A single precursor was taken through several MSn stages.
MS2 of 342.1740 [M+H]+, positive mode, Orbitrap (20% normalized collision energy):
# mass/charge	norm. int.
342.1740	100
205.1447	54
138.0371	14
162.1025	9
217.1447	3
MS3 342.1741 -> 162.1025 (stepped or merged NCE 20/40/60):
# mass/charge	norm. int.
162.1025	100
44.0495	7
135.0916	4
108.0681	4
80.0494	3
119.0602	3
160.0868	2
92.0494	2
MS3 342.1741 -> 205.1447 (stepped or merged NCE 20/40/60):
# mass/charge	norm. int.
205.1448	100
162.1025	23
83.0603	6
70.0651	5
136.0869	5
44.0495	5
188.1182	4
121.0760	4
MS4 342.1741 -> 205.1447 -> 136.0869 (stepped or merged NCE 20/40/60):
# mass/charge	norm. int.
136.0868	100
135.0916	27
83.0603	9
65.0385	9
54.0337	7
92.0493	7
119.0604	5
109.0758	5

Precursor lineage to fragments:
C18H24N5S+ -(C9H12N2S)-> C9H12N3+
C18H24N5S+ -(C7H7NS)-> C11H17N4+ -(C4H7N)-> C7H10N3+
{"formula": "C18H23N5S", "smiles": "c1cc(N2CCN(Cc3nc4c(s3)CCC4)CC2)nnc1C1CC1"}
